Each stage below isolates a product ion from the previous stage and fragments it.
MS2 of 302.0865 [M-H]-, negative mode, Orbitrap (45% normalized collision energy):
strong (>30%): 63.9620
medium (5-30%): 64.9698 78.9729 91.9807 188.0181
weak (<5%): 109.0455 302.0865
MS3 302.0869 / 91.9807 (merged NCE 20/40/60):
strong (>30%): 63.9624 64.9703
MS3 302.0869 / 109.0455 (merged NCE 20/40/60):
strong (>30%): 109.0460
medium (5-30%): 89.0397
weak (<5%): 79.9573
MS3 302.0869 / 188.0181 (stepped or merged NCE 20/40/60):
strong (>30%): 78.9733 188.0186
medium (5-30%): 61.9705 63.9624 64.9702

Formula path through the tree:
C13H17FNO4S-, minus C12H15FO2 gives CH2NO2S-
C13H17FNO4S-, minus C6H11NO4S gives C7H6F-
C13H17FNO4S-, minus C6H10O2 gives C7H7FNO2S-
Best-fit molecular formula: C13H18FNO4S
Which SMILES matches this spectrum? O=S(=O)(Cc1cccc(F)c1)NCC1(O)CCOCC1
